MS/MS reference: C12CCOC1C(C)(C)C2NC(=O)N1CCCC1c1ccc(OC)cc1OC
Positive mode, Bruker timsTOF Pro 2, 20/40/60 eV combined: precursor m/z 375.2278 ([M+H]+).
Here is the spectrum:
(70.066 1.000) | (176.085 0.029) | (191.107 0.092) | (208.133 0.026) | (237.160 0.799) | (375.229 0.032)
Ion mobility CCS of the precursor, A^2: 268.4
